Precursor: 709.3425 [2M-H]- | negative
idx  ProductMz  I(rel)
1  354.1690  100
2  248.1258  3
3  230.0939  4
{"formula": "C17H21N7O2", "fragments": "354.1690 C17H20N7O2-, 248.1258 C10H14N7O-, 230.0939 C12H12N3O2-", "smiles": "CCCC(NC(=O)c1cnn(Cc2ccc(OC)cc2)c1)c1nnn[nH]1", "instrument": "Bruker timsTOF Pro 2", "collision_energy": "40 eV", "ccs": "275.7"}
